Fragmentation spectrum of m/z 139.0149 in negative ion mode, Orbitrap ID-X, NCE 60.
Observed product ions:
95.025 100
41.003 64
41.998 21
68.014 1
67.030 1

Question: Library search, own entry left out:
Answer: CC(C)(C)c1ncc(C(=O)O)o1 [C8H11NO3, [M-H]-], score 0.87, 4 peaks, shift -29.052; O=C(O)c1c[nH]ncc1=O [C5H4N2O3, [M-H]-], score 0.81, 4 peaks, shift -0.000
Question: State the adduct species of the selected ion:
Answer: [M-H]-
Question: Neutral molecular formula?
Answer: C5H4N2O3
Question: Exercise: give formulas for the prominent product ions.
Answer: 95.025 C4H3N2O-, 41.998 CNO-
Question: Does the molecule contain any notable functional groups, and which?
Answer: carboxylic acid; pyrimidine
Question: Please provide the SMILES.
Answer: O=C(O)c1cnc[nH]c1=O
